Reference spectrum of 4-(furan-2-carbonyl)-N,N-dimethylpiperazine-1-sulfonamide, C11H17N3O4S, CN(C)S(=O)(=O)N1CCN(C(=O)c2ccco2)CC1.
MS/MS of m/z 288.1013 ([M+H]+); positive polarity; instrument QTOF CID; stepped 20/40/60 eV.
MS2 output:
m/z (Th) | 83.0611 | 95.0136 | 108.0121 | 140.0718 | 179.0829 | 220.0760 | 243.0443 | 288.1017
I(rel) | 2 | 100 | 3 | 12 | 5 | 3 | 5 | 47
ann | C4H7N2+ | C5H3O2+ | C2H6NO2S+ | C7H10NO2+ | C9H11N2O2+ | C7H14N3O3S+ | C9H11N2O4S+ | C11H18N3O4S+
